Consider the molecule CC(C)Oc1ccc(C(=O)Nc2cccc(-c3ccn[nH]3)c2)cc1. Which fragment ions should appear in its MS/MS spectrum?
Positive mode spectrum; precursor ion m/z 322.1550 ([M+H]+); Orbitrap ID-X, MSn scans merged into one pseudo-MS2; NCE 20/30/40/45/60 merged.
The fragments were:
m/z;relative abundance;annotation
51.0230;0.04;
65.0385;0.52;C5H5+
77.0385;0.07;C6H5+
79.0541;0.03;C6H7+
89.0384;0.03;C7H5+
92.0493;0.07;C6H6N+
95.0490;0.04;C6H7O+
106.0649;0.17;
111.0439;0.10;
121.0282;0.97;C7H5O2+
121.0394;0.13;
131.0602;0.14;
132.0680;0.04;
133.0758;0.27;
158.0711;0.17;C9H8N3+
160.0868;0.47;C9H10N3+
163.0752;0.04;C10H11O2+
186.0661;0.05;C10H8N3O+
280.1081;1.00;C16H14N3O2+
322.1549;0.28;C19H20N3O2+
